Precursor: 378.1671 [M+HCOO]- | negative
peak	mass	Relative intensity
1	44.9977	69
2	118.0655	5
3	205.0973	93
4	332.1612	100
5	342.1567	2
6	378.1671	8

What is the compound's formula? C17H23N3O4. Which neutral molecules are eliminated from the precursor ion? CH2O2 (formic acid from the adduct) to 332.1612. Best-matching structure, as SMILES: COC(=O)N1CCc2ccc(NC(=O)NC3CCOCC3)cc2C1. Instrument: Orbitrap ID-X. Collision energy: merged NCE 15/20/60.
